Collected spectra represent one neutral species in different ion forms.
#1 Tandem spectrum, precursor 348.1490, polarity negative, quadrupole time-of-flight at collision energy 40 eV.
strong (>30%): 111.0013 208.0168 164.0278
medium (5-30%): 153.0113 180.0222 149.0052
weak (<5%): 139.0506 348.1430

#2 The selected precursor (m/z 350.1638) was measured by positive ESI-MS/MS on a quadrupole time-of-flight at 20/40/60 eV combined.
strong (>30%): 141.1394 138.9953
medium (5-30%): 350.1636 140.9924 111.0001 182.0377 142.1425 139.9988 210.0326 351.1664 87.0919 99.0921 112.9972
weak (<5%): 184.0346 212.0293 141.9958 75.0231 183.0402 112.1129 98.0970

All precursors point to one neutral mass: 349.1563 from 348.1490 as [M-H]-, 349.1565 from 350.1638 as [M+H]+.
{"formula": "C18H24ClN3O2", "fragments": "from the [M-H]- precursor, 208.0168 C10H7ClNO2-; 180.0222 C9H7ClNO-; 164.0278 C9H7ClN-; 153.0113 C8H6ClO-; 111.0013 C6H4Cl-", "smiles": "CC(NC(=O)c1ccc(Cl)cc1)C(=O)N1CCN(C2CCC2)CC1"}
